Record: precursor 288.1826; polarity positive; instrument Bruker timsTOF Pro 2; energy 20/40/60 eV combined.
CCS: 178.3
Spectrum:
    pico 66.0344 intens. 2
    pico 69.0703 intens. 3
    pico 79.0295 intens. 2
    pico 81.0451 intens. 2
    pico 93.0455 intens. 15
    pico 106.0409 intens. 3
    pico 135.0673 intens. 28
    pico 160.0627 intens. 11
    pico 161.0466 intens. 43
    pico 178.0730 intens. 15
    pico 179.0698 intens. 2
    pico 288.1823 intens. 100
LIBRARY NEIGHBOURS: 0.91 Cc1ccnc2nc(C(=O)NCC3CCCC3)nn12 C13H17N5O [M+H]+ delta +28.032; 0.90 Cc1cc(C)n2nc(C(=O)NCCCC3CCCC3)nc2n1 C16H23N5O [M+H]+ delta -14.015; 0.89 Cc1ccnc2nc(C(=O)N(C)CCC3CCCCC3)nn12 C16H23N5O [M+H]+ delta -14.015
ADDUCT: [M+H]+
FORMULA: C15H21N5O
FRAGMENTS: 178.0730 C7H8N5O+, 161.0466 C7H5N4O+, 160.0627 C7H6N5+, 135.0673 C6H7N4+, 69.0703 C5H9+
SMILES: Cc1ccnc2nc(C(=O)NCCCC3CCCC3)nn12
